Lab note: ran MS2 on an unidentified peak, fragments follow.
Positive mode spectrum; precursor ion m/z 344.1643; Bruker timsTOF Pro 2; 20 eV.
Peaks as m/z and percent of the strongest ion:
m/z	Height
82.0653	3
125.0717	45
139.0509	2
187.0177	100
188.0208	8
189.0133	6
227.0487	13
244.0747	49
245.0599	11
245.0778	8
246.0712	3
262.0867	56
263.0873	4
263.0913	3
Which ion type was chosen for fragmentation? [M+H]+
Molecular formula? C15H25N3O4S
Deduced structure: c1c(S(=O)(=O)N(CC(C)O)C2CCCCC2)cn(C)c1C(N)=O
